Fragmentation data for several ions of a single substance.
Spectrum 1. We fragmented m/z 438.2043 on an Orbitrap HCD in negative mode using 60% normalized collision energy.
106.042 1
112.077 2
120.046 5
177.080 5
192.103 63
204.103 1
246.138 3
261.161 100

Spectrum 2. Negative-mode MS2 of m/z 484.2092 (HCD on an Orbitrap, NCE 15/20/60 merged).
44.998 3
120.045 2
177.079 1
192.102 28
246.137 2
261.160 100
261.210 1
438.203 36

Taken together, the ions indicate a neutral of 439.2116 from 438.2043 as [M-H]-, 439.2110 from 484.2092 as [M+HCOO]-.
- Molecular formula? C24H29N3O5
- Annotated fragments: from the [M-H]- precursor, 261.161 C15H21N2O2-, 192.103 C11H14NO2-, 177.080 C10H11NO2-, 120.046 C7H6NO-
- Assigned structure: c1(CNC(=O)C2(C)CCCN(C(=O)Nc3ccc4c(c3)OCCO4)C2)cccc(OC)c1
- Proper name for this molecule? N1-(2,3-DIHYDRO-1,4-BENZODIOXIN-6-YL)-N3-[(3-METHOXYPHENYL)METHYL]-3-METHYLPIPERIDINE-1,3-DICARBOXAMIDE
